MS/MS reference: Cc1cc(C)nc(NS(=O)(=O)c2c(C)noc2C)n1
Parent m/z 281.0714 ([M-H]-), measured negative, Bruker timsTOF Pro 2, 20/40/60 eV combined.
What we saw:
{"mz": [106.041,121.065,122.072,185.026,281.071],
 "intensity": [393,142,472,130,1000],
 "ann": ["C5H4N3-","","C6H8N3-","","C11H13N4O3S-"]}
CCS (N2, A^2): 159.7
